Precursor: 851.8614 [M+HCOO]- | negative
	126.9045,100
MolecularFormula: C18H24I3N3O9. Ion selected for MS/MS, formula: C19H25I3N3O11-. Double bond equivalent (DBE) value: 7. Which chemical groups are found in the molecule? amide, alcohol, benzene ring. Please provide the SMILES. O=C(NCC(O)CO)c1c(I)c(C(=O)NCC(O)CO)c(I)c(N(CCO)C(=O)CO)c1I. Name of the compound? ioversol. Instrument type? Orbitrap ID-X. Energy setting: 20% (normalized).
